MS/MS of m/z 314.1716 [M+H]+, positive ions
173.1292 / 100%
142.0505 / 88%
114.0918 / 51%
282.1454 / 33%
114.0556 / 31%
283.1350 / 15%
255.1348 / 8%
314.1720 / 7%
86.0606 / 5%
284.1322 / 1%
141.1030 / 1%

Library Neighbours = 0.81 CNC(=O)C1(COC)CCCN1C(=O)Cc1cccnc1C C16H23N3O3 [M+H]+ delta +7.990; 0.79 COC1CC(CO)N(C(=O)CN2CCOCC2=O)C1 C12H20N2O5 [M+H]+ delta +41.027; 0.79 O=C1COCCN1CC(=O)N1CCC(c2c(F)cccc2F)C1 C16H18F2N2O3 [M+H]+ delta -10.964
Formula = C14H23N3O5
Smiles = CNC(=O)C1(COC)CCCN1C(=O)CN1CCOCC1=O
Instrument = Bruker timsTOF Pro 2
Collision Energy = 20 eV
Ccs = 167.0
